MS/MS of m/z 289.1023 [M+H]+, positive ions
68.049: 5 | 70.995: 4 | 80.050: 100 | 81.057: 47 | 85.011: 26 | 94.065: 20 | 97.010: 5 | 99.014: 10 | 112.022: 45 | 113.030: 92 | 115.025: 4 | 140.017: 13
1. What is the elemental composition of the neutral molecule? C12H17FN2O3S
2. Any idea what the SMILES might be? CCOC(=O)c1sc(NC(=O)NCCCF)cc1C
3. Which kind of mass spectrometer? Bruker timsTOF Pro 2
4. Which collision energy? 60 eV
5. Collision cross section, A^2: 168.7
